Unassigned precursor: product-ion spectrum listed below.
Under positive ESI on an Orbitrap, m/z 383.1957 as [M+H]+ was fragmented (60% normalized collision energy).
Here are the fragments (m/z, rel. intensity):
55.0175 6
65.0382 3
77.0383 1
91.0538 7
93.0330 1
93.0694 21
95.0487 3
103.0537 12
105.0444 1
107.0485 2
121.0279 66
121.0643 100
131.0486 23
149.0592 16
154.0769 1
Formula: C22H26N2O4
Groups: amide, lactam, benzene ring
Smiles: CCOc1ccc(N2CC(CNC(=O)c3ccccc3OCC)CC2=O)cc1
